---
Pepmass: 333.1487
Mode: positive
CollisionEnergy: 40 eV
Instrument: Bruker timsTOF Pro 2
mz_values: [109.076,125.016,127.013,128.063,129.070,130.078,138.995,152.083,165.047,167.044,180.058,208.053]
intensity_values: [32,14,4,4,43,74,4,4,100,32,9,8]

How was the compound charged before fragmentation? [M+H]+
Anyone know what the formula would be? C17H21ClN4O
Translate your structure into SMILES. Cn1cc(CCNC(=O)N2CCCC2c2cccc(Cl)c2)cn1
What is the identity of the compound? 2-(3-chlorophenyl)-N-[2-(1-methyl-1H-pyrazol-4-yl)ethyl]pyrrolidine-1-carboxamide
